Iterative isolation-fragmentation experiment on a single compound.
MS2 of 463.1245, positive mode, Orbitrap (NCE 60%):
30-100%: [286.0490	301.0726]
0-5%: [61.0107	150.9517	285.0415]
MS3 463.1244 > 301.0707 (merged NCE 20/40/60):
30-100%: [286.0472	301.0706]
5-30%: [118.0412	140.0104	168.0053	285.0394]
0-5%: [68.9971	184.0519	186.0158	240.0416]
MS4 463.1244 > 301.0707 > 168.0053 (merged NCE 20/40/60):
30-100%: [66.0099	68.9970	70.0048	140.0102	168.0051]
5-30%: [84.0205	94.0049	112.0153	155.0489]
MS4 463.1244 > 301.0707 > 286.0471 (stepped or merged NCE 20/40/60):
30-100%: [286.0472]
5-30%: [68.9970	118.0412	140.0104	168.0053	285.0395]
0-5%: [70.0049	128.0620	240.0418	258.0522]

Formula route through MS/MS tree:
C22H23O11+ -(C6H10O5)-> C16H13O6+ -(CH3)-> C15H10O6+
How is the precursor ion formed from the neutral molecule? [M+H]+
So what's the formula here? C22H22O11
Biosynthetic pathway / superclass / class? Shikimates and Phenylpropanoids > Isoflavonoids > Isoflavones
Deduced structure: COc1c(OC2OC(CO)C(O)C(O)C2O)cc2occ(-c3ccc(O)cc3)c(=O)c2c1O
Structure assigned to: Tectoridin
Documented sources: Iris domestica, Iris tectorum, Pueraria montana, among others
